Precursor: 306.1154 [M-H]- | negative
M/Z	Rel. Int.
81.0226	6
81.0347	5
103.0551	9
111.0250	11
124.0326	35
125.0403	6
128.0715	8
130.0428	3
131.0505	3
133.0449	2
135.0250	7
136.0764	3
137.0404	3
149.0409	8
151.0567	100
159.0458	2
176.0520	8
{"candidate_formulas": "C11H21F4NO2S (-0.8 ppm), C7H20F2N5O4P (+1.9 ppm), C16H18FNO4 (+2.2 ppm); 34 CHNOPSFCl formulas within 10 ppm", "formula": "C16H18FNO4", "fragments": "151.0567 C9H8FO-; 128.0715 C6H10NO2-; 124.0326 C7H5FO-; 111.0250 C6H4FO-; 103.0551 C8H7-", "smiles": "O=C(NC(CC1CC1)C(=O)O)C1COc2cc(F)ccc2C1", "instrument": "Bruker timsTOF Pro 2", "collision_energy": "60 eV", "ccs": "176.9"}
